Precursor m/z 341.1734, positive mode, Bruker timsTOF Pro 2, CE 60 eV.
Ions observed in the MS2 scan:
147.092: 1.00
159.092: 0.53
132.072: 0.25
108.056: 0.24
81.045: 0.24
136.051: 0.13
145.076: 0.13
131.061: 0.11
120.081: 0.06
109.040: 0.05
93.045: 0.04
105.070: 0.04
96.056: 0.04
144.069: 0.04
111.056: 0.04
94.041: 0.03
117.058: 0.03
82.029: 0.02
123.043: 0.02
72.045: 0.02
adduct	[M+H]+
precursor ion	C17H21N6O2+
fragments	159.092 C10H11N2+, 147.092 C9H11N2+, 145.076 C9H9N2+, 136.051 C6H6N3O+, 131.061 C8H7N2+, 109.040 C5H5N2O+, 108.056 C5H6N3+, 81.045 C4H5N2+
formula	C17H20N6O2
rdbe	11
groups	amide, benzene ring, imidazole, pyrazole
smiles	CNC(=O)Cn1cc(NC(=O)Cn2cnc3cc(C)c(C)cc32)cn1
